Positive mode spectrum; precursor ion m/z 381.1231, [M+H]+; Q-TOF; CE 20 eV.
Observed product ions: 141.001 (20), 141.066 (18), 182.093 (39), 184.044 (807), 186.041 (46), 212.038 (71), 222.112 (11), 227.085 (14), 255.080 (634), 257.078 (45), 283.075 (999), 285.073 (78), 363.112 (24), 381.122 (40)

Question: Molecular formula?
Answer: C16H20N4O5S
Question: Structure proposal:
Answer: Cc1cc(NC(=O)CN(C)C(=O)CN(C)S(=O)(=O)c2ccccc2)no1
